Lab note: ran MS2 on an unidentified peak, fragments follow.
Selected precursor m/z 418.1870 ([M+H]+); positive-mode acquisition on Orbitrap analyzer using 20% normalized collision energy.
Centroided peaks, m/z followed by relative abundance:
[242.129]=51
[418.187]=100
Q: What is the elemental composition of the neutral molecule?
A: C23H23N5O3
Q: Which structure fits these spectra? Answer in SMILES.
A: COc1ccc2c(=O)n(CC3CCN(c4cc(=O)n5ccccc5n4)CC3)cnc2c1
